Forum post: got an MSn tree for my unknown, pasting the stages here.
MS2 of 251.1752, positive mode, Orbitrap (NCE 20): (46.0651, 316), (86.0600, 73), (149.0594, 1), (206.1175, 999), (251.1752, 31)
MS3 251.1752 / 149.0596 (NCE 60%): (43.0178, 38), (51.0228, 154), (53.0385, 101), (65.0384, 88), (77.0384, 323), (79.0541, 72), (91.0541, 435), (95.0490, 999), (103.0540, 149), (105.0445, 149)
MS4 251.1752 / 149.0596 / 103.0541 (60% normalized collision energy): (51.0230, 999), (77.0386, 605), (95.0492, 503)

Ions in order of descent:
C14H23N2O2+, minus C5H14N2 gives C9H9O2+, minus CH2O2 gives C8H7+
Which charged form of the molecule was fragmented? [M+H]+. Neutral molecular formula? C14H22N2O2. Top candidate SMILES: CCN(C)C(=O)Oc1cccc(C(C)N(C)C)c1. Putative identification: rivastigmine.
